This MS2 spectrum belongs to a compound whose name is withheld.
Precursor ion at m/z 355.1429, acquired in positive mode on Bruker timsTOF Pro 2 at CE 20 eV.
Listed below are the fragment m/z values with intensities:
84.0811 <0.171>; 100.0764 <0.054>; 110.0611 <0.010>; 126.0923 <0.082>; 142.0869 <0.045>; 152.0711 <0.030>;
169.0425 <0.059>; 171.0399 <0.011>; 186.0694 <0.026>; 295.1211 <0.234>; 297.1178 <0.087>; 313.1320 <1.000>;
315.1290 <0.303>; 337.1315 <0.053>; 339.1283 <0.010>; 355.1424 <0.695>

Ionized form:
[M+H]+
Molecular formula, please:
C17H23ClN2O4
SMILES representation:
COc1ccc(CCNC(=O)C2(O)CCCN(C(C)=O)C2)c(Cl)c1
